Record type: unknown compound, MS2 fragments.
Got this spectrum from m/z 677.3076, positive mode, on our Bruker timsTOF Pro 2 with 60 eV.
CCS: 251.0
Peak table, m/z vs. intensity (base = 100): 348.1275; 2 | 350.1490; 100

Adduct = [2M+Na]+
Formula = C18H21N3O3
Smiles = O=C1CC2(NC(=O)C3CNC(=O)c4ccccc43)CCCCC2N1
Name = rac-N-[(3aR,7aS)-2-oxo-octahydro-1H-indol-3a-yl]-1-oxo-1,2,3,4-tetrahydroisoquinoline-4-carboxamide
